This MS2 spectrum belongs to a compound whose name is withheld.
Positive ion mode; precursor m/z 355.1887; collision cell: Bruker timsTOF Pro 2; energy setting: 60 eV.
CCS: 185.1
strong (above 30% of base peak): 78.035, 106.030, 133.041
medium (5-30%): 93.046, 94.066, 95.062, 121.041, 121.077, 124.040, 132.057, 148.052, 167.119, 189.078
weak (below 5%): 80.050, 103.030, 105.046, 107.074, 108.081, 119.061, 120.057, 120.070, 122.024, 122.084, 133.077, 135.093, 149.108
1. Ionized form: [M+H]+
2. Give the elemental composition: C18H22N6O2
3. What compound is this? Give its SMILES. Cc1noc(-c2cccnc2NCC2CCCOC2c2cnn(C)c2)n1
4. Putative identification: 3-(3-methyl-1,2,4-oxadiazol-5-yl)-N-{[(2R,3S)-2-(1-methyl-1H-pyrazol-4-yl)oxan-3-yl]methyl}pyridin-2-amine
